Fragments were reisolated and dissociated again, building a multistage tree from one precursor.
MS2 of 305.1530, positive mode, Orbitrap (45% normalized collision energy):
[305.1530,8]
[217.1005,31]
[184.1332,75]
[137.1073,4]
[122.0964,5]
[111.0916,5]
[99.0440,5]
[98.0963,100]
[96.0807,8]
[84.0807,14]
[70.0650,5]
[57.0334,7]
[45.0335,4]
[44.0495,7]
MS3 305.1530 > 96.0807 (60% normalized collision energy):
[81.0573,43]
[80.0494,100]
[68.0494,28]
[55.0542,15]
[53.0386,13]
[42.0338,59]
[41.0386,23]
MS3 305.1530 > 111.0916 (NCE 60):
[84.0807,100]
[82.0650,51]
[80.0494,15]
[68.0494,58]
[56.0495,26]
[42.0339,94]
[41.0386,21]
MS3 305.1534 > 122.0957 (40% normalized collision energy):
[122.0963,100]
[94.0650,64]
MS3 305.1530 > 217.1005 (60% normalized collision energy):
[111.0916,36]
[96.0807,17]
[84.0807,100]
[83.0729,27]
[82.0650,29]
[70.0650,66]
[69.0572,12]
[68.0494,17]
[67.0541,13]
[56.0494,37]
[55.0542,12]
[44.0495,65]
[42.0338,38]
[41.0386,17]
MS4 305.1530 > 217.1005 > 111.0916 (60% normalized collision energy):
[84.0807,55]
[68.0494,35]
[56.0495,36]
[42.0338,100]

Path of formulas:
C13H25N2O4S+ -(C7H15NO4S)-> C6H10N+
C13H25N2O4S+ -(C7H14O4S)-> C6H11N2+
C13H25N2O4S+ -(C5H13NO4S)-> C8H12N+
C13H25N2O4S+ -(C4H8O2)-> C9H17N2O2S+ -(C3H6O2S)-> C6H11N2+
Name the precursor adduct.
[M+H]+
Formula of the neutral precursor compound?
C13H24N2O4S
Assigned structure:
O=S(=O)(NC1CCCN(CC2COCCO2)C1)C1CC1
State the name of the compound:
N-{1-[(1,4-dioxan-2-yl)methyl]piperidin-3-yl}cyclopropanesulfonamide
